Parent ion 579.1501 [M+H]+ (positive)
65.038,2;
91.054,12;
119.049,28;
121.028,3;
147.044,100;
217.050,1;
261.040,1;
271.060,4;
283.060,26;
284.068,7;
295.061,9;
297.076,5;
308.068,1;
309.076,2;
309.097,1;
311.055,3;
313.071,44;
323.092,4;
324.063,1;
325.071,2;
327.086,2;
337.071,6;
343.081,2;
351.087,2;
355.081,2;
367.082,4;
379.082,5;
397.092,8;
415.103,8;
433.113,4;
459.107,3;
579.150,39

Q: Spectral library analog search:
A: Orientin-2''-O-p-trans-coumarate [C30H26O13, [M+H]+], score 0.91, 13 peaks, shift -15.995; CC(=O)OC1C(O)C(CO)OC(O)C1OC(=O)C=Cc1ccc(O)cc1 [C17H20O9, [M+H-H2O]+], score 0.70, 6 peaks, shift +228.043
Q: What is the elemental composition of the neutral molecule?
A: C30H26O12
Q: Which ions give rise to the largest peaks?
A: 415.103 C21H19O9+; 397.092 C21H17O8+; 313.071 C17H13O6+; 295.061 C17H11O5+; 283.060 C16H11O5+; 147.044 C9H7O2+; 119.049 C8H7O+; 91.054 C7H7+
Q: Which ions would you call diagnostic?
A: 147.044 = coumaroyl acylium; 91.054 = benzyl/tropylium
Q: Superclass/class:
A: Flavonoids
Q: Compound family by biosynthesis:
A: Shikimates and Phenylpropanoids; Flavonoids
Q: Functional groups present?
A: ester, phenol, alcohol, benzene ring
Q: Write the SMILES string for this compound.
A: c1cc(O)ccc1-c1cc(=O)c2c(O)cc(O)c(C3OC(CO)C(O)C(O)C3OC(=O)C=Cc3ccc(O)cc3)c2o1
Q: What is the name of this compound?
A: Vitexin 2''-O-p-coumarate
Q: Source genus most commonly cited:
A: Trigonella
Q: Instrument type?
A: Orbitrap ID-X
Q: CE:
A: NCE 20/45/60 merged
